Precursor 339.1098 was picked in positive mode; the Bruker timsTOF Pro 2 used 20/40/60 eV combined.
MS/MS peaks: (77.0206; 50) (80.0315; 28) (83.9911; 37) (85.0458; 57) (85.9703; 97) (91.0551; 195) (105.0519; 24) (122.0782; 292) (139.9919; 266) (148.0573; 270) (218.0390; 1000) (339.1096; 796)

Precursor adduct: [M+H]+. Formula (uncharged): C15H16F2N4OS. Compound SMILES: c1ccccc1Cc1nnc(NC(=O)N2CCCC2C(F)F)s1.
